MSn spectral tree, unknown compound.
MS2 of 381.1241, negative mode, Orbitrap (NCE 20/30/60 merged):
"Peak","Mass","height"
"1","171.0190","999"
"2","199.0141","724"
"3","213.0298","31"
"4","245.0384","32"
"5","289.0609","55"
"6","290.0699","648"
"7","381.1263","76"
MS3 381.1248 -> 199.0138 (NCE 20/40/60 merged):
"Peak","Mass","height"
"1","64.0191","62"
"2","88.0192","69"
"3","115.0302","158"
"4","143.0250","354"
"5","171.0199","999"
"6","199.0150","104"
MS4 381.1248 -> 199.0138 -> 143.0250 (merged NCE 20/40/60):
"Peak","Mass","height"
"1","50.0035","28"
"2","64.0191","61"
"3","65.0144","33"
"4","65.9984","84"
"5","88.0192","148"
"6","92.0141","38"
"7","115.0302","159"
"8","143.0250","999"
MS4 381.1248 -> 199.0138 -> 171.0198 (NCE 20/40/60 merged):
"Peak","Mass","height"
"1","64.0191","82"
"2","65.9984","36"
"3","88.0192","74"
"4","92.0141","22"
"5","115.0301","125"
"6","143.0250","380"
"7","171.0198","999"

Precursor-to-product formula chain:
C24H17N2O3- -(C14H14)-> C10H3N2O3- -(C2O2)-> C8H3N2O-
C24H17N2O3- -(C14H14)-> C10H3N2O3- -(CO)-> C9H3N2O2-
Adduct: [M-H]-
Formula: C24H18N2O3
Smiles: N#Cc1c[nH]c2cc(OCc3ccccc3)c(OCc3ccccc3)cc2c1=O
